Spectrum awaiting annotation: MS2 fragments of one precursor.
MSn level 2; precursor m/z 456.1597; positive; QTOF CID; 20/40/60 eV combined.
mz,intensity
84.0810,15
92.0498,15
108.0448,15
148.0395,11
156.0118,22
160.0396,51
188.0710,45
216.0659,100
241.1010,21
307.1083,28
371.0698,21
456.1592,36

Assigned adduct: [M+H]+. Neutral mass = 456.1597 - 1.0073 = 455.1524 Da.
Formula: C23H25N3O5S, +2.0 ppm, RDBE 13 (one of 249 candidates at 10 ppm).
Interpretation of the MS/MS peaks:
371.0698 C18H15N2O5S+, loss of piperidine (C5H11N)
307.1083 C18H15N2O3+, loss of C5H11NO2S
216.0659 C12H10NO3+, loss of C11H16N2O2S
188.0710 C11H10NO2+, loss of C12H16N2O3S
160.0396 C9H6NO2+, loss of C14H20N2O3S
156.0118 C6H6NO2S+, loss of C17H20N2O3
148.0395 C8H6NO2+, loss of C15H20N2O3S
92.0498 C6H6N+, loss of C17H20N2O5S
84.0810 C5H10N+, loss of C18H16N2O5S; tetrahydropyridinium (piperidine type)
Fragment-to-structure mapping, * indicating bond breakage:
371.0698 *S(=O)(=O)c1ccc(NC(=O)CCCN2C(=O)c3ccccc3C2=O)cc1
307.1083 *c1ccc(NC(=O)CCCN2C(=O)c3ccccc3C2=O)cc1
216.0659 *C(=O)CCCN1C(=O)c2ccccc2C1=O
188.0710 *CCCN1C(=O)c2ccccc2C1=O
The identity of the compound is O=C1c2ccccc2C(=O)N1CCCC(=O)Nc1ccc(S(=O)(=O)N2CCCCC2)cc1, formula C23H25N3O5S.
